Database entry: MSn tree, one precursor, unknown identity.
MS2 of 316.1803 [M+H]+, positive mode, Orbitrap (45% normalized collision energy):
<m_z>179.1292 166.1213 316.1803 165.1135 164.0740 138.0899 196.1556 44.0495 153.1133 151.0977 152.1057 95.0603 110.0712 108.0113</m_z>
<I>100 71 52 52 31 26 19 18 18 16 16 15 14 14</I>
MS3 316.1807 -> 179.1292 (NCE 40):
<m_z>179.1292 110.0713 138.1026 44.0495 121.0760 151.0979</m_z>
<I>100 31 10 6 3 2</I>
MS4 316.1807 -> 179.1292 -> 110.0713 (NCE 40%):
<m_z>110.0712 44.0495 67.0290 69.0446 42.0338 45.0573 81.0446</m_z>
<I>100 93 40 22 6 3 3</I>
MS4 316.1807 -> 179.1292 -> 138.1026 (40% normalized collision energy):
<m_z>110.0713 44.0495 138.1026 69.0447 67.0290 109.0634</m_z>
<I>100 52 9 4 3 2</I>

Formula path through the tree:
C13H26N5O2S+ -(C4H11NO2S)-> C9H15N4+ -(C4H7N)-> C5H8N3+
C13H26N5O2S+ -(C4H11NO2S)-> C9H15N4+ -(C2H3N)-> C7H12N3+
1. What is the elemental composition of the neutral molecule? C13H25N5O2S
2. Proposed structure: CCCCS(=O)(=O)NCCNc1cc(NCC)nc(C)n1
